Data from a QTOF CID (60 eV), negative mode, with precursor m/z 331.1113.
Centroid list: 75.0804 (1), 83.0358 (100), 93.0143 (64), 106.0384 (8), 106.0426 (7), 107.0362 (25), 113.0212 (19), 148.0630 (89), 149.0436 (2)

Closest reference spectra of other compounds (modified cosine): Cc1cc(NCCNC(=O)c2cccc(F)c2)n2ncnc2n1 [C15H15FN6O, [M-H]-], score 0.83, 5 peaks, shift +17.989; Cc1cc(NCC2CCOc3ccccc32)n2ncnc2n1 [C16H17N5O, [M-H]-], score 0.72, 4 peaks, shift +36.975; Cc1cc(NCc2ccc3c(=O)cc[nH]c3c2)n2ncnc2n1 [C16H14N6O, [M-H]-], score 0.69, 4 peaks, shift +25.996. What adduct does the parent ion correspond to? [M-H]-. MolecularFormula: C15H14F2N6O. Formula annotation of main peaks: 148.0630 C6H6N5-, 113.0212 C6H3F2-, 93.0143 C6H2F-. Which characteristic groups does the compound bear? amide; benzene ring; pyrimidine; aryl fluoride. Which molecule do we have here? 2,4-difluoro-N-[2-({5-methyl-[1,2,4]triazolo[1,5-a]pyrimidin-7-yl}amino)ethyl]benzamide. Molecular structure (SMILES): c1nc2nc(C)cc(NCCNC(=O)c3ccc(F)cc3F)n2n1.
